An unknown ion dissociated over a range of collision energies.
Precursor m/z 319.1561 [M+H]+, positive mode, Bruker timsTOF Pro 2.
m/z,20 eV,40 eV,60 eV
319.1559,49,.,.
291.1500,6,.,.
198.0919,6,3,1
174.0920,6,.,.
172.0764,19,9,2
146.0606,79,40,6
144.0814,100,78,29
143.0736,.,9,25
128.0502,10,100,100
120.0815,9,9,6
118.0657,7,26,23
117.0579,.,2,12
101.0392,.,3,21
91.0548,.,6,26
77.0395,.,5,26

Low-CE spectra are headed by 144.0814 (C10H10N+); high-CE spectra are headed by 128.0502 (C9H6N+).
Q: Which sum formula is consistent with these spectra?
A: C19H18N4O
Q: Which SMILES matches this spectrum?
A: Cc1c(CC(=O)N2CCc3ccccc32)nnn1-c1ccccc1
